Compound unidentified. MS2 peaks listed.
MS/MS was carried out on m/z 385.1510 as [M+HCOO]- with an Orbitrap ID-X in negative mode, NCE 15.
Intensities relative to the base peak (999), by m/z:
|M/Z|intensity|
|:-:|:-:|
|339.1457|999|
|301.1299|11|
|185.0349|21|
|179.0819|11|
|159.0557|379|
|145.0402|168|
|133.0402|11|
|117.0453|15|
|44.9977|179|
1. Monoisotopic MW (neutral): 340.1535
2. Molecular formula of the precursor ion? C19H21N4O5-
3. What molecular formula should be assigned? C18H20N4O3
4. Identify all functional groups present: amide; benzene ring; pyrrolidine
5. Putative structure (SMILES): C(=O)(Cn1c(=O)cnc2ccccc21)N1CCCC1C(=O)NC1CC1
